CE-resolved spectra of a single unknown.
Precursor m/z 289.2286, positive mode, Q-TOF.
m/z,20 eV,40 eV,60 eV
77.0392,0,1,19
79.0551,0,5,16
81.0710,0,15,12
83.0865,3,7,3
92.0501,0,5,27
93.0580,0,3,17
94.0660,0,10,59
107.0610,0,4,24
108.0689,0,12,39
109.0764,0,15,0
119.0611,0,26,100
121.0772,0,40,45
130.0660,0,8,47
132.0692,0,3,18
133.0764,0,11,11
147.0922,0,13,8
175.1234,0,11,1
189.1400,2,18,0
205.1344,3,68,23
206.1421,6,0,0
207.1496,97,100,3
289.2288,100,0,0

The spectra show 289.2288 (C18H29N2O+) as the strongest signal at low energy, with 119.0611 (C7H7N2+) taking its place at high energy.
1. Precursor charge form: [M+H]+
2. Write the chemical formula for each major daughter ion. 207.1496 C12H19N2O+, 205.1344 C12H17N2O+, 189.1400 C12H17N2+, 175.1234 C11H15N2+, 147.0922 C9H11N2+, 133.0764 C8H9N2+, 132.0692 C8H8N2+, 130.0660 C9H8N+
3. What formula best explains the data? C18H28N2O
4. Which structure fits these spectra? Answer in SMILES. CC(Nc1ccccc1N1CCC(CO)CC1)C1CCC1
